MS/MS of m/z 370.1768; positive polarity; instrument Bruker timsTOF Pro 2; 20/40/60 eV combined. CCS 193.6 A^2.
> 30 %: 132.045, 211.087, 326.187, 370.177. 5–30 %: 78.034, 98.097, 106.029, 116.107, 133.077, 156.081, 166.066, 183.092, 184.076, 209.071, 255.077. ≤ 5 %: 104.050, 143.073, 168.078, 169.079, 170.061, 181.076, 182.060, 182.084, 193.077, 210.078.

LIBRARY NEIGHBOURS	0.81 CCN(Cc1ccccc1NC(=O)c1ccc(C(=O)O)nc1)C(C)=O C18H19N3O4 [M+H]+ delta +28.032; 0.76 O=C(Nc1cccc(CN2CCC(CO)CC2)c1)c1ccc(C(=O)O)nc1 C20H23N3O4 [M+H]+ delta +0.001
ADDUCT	[M+H]+
NEUTRAL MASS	369.1689
FORMULA	C20H23N3O4
GROUPS	carboxylic acid; amide; tertiary amine; benzene ring; pyridine; morpholine
SMILES	CC1CN(Cc2ccccc2NC(=O)c2ccc(C(=O)O)nc2)CC(C)O1
